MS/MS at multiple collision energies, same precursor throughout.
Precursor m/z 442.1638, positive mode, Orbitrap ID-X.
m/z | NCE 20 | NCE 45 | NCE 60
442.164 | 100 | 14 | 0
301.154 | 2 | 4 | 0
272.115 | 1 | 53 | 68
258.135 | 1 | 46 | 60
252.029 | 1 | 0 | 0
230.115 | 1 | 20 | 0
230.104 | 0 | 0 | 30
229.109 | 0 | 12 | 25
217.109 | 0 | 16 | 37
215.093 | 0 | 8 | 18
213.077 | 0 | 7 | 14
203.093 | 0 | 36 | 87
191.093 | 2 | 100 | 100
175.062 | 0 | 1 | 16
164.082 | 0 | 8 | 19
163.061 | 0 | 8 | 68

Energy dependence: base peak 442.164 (C22H25ClN5O3+) at low CE -> 191.093 (C9H11N4O+) at high CE.
1. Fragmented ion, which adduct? [M+H]+
2. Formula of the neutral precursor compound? C22H24ClN5O3
3. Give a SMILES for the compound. CCn1c(=O)c(N2CCN(C(=O)COc3ccc(Cl)cc3C)CC2)nc2ccncc21
4. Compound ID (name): 2-{4-[2-(4-CHLORO-2-METHYLPHENOXY)ACETYL]PIPERAZIN-1-YL}-4-ETHYL-3H,4H-PYRIDO[3,4-B]PYRAZIN-3-ONE
